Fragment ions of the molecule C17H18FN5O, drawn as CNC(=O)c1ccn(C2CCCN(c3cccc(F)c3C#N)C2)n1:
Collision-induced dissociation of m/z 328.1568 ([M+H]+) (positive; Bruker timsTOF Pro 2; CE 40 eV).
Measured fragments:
- 95.0242 4
- 124.0566 3
- 135.0478 3
- 147.0360 21
- 148.0563 7
- 149.0515 18
- 161.0514 4
- 161.0642 5
- 162.0653 15
- 166.0654 3
- 174.0680 15
- 175.0679 28
- 176.0876 5
- 183.0915 4
- 185.0642 11
- 186.0721 41
- 201.0833 6
- 202.0887 3
- 203.0987 100
